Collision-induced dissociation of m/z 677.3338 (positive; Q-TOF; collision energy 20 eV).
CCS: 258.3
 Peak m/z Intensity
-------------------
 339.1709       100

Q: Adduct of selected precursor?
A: [2M+H]+
Q: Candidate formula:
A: C20H22N2O3
